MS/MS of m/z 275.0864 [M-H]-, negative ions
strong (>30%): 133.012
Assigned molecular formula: C14H16N2O2S
Key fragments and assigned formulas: 133.012 C8H5S-
Rings/DBs: 8
Predicted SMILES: CC(C)(CNC(=O)c1cc2ccccc2s1)C(N)=O
MS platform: Bruker timsTOF Pro 2
Which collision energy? 60 eV
Collision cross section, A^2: 176.5
